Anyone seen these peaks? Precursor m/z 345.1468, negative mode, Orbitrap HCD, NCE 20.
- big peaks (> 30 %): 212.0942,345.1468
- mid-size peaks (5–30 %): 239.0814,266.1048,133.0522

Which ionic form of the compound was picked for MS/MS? [M-H]-
Elemental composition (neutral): C19H18N6O
2D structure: c1cncc(C2C(C(=O)Nc3ccccc3C)=C(C)Nc3ncnn32)c1
